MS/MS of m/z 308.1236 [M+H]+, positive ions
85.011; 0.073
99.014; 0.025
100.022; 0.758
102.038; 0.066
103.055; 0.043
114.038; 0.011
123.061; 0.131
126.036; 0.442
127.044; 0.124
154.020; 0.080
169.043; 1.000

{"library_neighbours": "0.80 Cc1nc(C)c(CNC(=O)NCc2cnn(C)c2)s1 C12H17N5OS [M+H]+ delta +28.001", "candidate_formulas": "C10H13F4N7 (-1.7 ppm), C15H18FN3OS (+2.8 ppm), C14H23ClFNOS (-3.2 ppm), C15H13N7O (-6.0 ppm), C10H21N5O2S2 (+8.7 ppm); 37 CHNOPSFCl formulas within 10 ppm", "formula": "C15H18FN3OS", "fragments": "169.043 C7H9N2OS+; 154.020 C6H6N2OS+; 123.061 C8H8F+; 103.055 C8H7+; 100.022 C4H6NS+", "smiles": "N(C(=O)NC(C)c1cnc(C)s1)C(C)c1ccc(F)cc1", "name": "1-[(1R)-1-(4-fluorophenyl)ethyl]-3-[1-(2-methyl-1,3-thiazol-5-yl)ethyl]urea", "instrument": "Bruker timsTOF Pro 2", "collision_energy": "40 eV", "ccs": "171.5"}
